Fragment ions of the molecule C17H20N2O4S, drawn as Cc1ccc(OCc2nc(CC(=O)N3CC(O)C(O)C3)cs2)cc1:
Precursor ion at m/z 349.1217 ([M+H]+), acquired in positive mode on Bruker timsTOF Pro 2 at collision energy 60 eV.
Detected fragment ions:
85.0106 5
86.0604 10
91.0546 9
104.0708 54
110.0060 60
111.0139 100
112.0220 11
139.0091 7
Ion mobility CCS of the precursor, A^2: 189.4
